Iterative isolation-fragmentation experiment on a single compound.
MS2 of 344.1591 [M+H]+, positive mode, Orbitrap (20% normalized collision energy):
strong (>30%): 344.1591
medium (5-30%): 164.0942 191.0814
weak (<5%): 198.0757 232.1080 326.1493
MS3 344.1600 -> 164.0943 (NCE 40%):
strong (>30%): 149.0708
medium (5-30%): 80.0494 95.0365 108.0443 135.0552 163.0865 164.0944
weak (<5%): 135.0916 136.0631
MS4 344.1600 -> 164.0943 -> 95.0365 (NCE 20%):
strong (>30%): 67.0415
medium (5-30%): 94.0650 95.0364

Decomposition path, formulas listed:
C18H22N3O4+ -(C9H10NO3)-> C9H12N2O+ -(C4H7N)-> C5H5NO+
Question: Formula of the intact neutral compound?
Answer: C18H21N3O4
Question: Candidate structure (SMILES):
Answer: CN1CCOc2ccc(NC(=O)c3coc(C4CCOCC4)n3)cc21
